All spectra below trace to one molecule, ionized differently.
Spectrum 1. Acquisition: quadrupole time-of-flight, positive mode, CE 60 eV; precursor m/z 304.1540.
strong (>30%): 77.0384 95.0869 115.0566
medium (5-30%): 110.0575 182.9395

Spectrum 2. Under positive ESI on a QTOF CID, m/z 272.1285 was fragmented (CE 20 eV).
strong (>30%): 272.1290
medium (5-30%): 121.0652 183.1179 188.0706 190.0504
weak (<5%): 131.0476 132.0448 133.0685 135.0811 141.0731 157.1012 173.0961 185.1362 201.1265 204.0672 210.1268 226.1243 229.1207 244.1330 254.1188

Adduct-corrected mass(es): 303.1467 from 304.1540 as [M+H]+; 303.1474 from 272.1285 as [M+H-CH3OH]+.
1. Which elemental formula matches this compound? C17H21NO4
2. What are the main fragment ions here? from the [M+H]+ precursor, 95.0869 C7H11+; 77.0384 C6H5+
3. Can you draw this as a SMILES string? C1CC2(C(=O)Nc3cc(COC)cc(C(=O)O)c3)CCC1C2
4. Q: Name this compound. 3-{bicyclo[2.2.1]heptane-1-amido}-5-(methoxymethyl)benzoic acid
